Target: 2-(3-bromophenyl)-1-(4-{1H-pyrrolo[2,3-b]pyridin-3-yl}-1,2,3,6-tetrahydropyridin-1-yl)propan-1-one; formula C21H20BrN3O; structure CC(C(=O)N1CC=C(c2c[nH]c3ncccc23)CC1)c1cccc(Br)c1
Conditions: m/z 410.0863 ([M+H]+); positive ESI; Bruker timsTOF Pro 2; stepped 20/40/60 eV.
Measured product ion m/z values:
410.0873 100 C21H21BrN3O+
198.1034 8 C12H12N3+
183.0924 10 C12H11N2+
182.9819 8 C8H8Br+
171.0920 76 C11H11N2+
156.0683 13 C10H8N2+
145.0765 10 C9H9N2+
104.0619 6 C8H8+
